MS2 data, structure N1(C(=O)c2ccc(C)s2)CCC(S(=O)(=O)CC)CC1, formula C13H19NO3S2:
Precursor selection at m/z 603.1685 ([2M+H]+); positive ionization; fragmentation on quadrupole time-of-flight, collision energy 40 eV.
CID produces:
| m/z | rel. int. | ion |
|---|---|---|
| 125.0064 | 999 | C6H5OS+ |
| 204.0705 | 118 | C8H14NO3S+ |
